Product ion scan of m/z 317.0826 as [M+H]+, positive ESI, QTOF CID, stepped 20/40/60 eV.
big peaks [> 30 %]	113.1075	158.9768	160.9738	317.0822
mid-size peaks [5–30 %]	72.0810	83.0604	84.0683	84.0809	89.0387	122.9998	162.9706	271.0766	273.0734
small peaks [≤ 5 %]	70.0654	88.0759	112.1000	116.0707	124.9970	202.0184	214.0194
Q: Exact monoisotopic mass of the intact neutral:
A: 316.0745
Q: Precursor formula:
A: C14H19Cl2N2O2+
Q: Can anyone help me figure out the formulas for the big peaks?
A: 271.0766 C13H17Cl2N2+; 158.9768 C7H5Cl2+; 122.9998 C7H4Cl+; 113.1075 C6H13N2+; 84.0683 C4H8N2+
Q: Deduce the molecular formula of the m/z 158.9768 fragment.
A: C7H5Cl2+
Q: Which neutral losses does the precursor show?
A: CH2O2 (formic acid (or H2O + CO)) to 271.0766
Q: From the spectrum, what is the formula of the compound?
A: C14H18Cl2N2O2
Q: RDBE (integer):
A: 6
Q: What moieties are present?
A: carboxylic acid; tertiary amine; benzene ring; piperazine; aryl chloride
Q: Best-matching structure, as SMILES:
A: CC(C(=O)O)N1CCN(Cc2cccc(Cl)c2Cl)CC1
